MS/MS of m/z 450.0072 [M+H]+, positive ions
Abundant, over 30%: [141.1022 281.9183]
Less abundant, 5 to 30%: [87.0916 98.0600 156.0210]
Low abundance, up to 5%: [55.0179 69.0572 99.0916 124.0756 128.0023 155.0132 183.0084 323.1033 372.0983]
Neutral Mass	449.0003
Formula	C15H17ClIN3O3
Precursor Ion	C15H18ClIN3O3+
Rdbe	8
Name	K-Ras(G12C) inhibitor 12
Smiles	C=CC(=O)N1CCN(C(=O)CNc2cc(I)c(Cl)cc2O)CC1
Instrument	Orbitrap ID-X
Collision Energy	30% (normalized)
